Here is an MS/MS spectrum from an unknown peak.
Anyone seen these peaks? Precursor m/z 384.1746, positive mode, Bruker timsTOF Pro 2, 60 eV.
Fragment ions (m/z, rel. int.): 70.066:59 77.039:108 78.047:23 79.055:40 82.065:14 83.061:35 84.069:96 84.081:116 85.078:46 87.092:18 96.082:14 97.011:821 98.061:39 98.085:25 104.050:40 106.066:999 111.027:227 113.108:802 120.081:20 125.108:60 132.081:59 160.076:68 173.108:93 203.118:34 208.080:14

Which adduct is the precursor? [M+H]+. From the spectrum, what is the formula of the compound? C21H25N3O2S. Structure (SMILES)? O=C(CCc1ccsc1)N1CCN(C2CCN(c3ccccc3)C2=O)CC1.
